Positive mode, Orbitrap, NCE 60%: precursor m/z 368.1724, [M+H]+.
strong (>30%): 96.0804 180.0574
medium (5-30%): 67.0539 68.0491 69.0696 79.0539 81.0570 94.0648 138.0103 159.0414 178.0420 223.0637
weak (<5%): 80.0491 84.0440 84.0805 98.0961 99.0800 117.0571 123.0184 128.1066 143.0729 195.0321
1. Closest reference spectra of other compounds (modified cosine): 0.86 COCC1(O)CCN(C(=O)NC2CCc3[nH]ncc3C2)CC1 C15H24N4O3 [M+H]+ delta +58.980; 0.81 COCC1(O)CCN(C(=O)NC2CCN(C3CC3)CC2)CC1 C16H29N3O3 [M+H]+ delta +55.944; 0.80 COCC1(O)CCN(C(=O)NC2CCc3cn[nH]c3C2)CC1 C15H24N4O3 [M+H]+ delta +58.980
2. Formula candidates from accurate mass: C13H26ClF4N3O2 (+0.4 ppm), C15H26FNO8 (+2.4 ppm), C18H26ClN3O3 (-3.1 ppm), C10H26N9O2PS (-4.5 ppm); 30 CHNOPSFCl formulas within 5 ppm
3. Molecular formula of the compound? C18H26ClN3O3
4. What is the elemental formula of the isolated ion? C18H27ClN3O3+
5. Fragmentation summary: 180.0574 C10H11ClN+, 96.0804 C6H10N+, 67.0539 C5H7+
6. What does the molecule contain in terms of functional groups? alcohol, methoxy, aniline nitrogen, urea, benzene ring, piperidine, pyrrolidine
7. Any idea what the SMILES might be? O(C)CC1(O)CCN(C(=O)NC2CCN(c3cccc(Cl)c3)C2)CC1
